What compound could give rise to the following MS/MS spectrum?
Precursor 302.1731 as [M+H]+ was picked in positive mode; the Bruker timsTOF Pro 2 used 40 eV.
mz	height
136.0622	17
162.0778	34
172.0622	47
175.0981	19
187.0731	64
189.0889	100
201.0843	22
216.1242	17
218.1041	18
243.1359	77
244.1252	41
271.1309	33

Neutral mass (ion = [M+H]+): 302.1731 - 1.0073 = 301.1658 Da.
Got 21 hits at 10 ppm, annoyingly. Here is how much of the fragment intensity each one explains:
C16H22F3NO +1.6 ppm, 60%
C14H19N7O +2.4 ppm, 87%
C12H24N5O2P -3.1 ppm, 60%
C13H23N3O5 +6.8 ppm, 87%
C11H25F2N3O2S +7.5 ppm, 73%
No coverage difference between C14H19N7O and C13H23N3O5 was observed; formula = C14H19N7O (+2.4 ppm, RDBE 9).
Can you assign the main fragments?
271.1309 C13H15N6O+, loss of methylamine (CH5N)
243.1359 C12H15N6+, loss of C2H5NO
189.0889 C8H9N6+, loss of C6H11NO
187.0731 C8H7N6+, loss of C6H13NO
175.0981 C9H11N4+, loss of C5H9N3O
172.0622 C8H6N5+, loss of C6H14N2O
162.0778 C7H8N5+, loss of C7H12N2O
Putative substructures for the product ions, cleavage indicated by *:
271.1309 *C(=O)C1CCN(c2ncnc(-n3cccn3)c2N)CC1
243.1359 *C1CCN(c2ncnc(-n3cccn3)c2N)CC1
175.0981 *c1ncnc(N2CCC(*)CC2)c1N
162.0778 *c1ncnc(-n2cccn2)c1N
The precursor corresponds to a C14H19N7O species with structure CNC(=O)C1CCN(c2ncnc(-n3cccn3)c2N)CC1.
